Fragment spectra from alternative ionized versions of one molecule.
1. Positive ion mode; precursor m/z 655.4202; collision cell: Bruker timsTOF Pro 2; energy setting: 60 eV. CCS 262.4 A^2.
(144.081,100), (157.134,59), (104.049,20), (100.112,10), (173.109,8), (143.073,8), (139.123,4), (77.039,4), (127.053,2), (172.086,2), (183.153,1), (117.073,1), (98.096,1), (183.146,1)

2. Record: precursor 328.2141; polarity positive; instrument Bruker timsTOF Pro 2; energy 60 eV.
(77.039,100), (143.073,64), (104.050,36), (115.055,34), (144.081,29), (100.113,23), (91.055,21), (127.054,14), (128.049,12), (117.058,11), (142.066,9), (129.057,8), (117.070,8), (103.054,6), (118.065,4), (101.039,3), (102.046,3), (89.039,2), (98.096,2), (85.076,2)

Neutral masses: 327.2065 from 655.4202 as [2M+H]+, 327.2068 from 328.2141 as [M+H]+.
1. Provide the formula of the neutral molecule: C18H25N5O
2. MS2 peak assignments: from the [2M+H]+ precursor, 157.134 C8H17N2O+; 139.123 C8H15N2+; 100.112 C6H14N+; 77.039 C6H5+
3. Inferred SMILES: CC(NCC(=O)N1CCCCCC1)c1cn(-c2ccccc2)nn1
